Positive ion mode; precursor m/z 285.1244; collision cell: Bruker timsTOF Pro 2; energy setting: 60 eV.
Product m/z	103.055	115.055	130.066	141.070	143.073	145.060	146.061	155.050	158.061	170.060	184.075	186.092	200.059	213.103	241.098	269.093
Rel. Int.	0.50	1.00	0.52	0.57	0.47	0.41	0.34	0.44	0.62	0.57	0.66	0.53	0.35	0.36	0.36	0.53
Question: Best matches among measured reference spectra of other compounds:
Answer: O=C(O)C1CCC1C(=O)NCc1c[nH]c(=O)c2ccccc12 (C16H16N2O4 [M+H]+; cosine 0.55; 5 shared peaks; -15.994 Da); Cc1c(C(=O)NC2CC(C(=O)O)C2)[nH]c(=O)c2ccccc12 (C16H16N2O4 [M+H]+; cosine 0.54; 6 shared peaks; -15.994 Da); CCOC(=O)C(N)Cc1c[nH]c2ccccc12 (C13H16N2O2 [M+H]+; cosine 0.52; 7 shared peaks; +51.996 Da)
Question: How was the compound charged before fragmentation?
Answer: [M+H]+
Question: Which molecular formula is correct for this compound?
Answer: C16H16N2O3
Question: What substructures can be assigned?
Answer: methoxy; benzene ring; pyrimidine
Question: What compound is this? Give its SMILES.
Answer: CC1Cc2cc(C=Cc3nc(=O)c(OC)c[nH]3)ccc2O1
Question: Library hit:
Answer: 5-methoxy-2-[2-(2-methyl-2,3-dihydro-1-benzofuran-5-yl)ethenyl]-1,4-dihydropyrimidin-4-one
